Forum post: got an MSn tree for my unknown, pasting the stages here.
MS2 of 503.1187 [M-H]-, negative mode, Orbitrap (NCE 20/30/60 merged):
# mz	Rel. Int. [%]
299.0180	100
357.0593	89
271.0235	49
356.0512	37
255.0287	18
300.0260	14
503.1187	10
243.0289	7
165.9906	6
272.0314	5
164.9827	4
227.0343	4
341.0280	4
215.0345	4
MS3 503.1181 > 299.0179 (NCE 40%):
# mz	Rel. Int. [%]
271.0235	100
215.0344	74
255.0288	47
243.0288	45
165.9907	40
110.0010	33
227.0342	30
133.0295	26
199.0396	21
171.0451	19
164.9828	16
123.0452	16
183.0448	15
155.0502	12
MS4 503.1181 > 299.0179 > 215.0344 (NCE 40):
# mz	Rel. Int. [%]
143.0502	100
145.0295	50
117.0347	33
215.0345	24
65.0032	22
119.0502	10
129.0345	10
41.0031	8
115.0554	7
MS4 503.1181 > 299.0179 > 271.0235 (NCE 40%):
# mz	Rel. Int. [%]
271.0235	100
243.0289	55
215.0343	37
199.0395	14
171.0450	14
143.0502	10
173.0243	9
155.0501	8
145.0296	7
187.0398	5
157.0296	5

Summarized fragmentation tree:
C24H23O12- -(C9H16O5)-> C15H7O7- -(C3O3)-> C12H7O4-
C24H23O12- -(C9H16O5)-> C15H7O7- -(CO)-> C14H7O6-
formula	C24H24O12
class	Flavonoids / Flavonoid glycosides
smiles	COc1cc(O)c2c(=O)c(OC3OC(C)C(O)C(O)C3O)c(-c3ccc(O)cc3)oc2c1OC(C)=O
